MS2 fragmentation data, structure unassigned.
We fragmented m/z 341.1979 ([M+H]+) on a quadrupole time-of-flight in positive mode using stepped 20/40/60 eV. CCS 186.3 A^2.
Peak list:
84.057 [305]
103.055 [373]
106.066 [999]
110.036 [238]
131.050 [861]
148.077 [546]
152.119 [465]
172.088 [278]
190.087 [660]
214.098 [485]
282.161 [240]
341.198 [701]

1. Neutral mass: 340.1899
2. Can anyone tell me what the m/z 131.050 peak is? C9H7O+
3. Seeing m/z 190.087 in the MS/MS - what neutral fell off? C8H13N3
4. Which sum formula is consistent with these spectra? C19H24N4O2
5. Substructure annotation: amide, benzene ring, pyrazole
6. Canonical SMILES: CC(=O)NC(CC(=O)Nc1ccnn1C1CCCC1)c1ccccc1
7. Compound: N-(1-cyclopentyl-1H-pyrazol-5-yl)-3-acetamido-3-phenylpropanamide
